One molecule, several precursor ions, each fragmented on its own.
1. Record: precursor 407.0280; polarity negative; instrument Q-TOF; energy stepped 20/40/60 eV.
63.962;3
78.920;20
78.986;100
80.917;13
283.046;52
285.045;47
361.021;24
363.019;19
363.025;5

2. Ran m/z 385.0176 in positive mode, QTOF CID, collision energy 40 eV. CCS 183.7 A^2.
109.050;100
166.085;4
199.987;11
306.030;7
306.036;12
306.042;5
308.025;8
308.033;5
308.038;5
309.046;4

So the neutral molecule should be 362.0298 from 407.0280 as [M+HCOO]-; 362.0284 from 385.0176 as [M+Na]+.
{"formula": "C13H19BrN2O3S", "fragments": "from the [M+Na]+ precursor, 306.036 C12H16BrN2NaO+; 109.050 C4H8NNaO+", "smiles": "Cc1cc(N(CC(=O)NC(C)C)S(C)(=O)=O)ccc1Br"}
